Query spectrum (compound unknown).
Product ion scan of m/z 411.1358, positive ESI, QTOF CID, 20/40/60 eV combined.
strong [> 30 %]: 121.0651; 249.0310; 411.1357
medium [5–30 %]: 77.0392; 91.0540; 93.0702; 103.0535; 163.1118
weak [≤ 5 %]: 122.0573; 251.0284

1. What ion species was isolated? [M+Na]+
2. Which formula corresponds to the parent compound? C20H24N2O4S
3. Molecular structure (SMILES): CC(C)Oc1ccc(C(C)NS(=O)(=O)c2ccc3c(c2)C(=O)NCC3)cc1
